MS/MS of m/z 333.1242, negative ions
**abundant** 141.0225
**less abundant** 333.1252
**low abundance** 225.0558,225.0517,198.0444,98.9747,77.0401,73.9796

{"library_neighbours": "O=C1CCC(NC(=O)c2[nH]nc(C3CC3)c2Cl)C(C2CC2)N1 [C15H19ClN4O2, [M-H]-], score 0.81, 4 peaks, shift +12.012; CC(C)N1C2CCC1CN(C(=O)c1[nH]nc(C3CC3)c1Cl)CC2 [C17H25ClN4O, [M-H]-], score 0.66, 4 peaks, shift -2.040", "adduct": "[M-H]-", "candidate_formulas": "C12H20ClFN6O2 (-1.7 ppm), C15H19ClN6O (+1.8 ppm), C11H24ClFN2O6 (+2.3 ppm), C18H23O4P (-5.7 ppm), C17H28Cl2S (+7.8 ppm); 65 CHNOPSFCl formulas within 10 ppm", "formula": "C15H19ClN6O", "groups": "amide; primary amine; pyrrolidine; imidazole; pyrazole; aryl chloride", "smiles": "Cn1cncc1C1CN(C(=O)c2[nH]nc(C3CC3)c2Cl)CC1N", "name": "rac-(3R,4S)-1-(4-chloro-3-cyclopropyl-1H-pyrazole-5-carbonyl)-4-(1-methyl-1H-imidazol-5-yl)pyrrolidin-3-amine", "instrument": "Bruker timsTOF Pro 2", "collision_energy": "40 eV", "ccs": "182.7"}
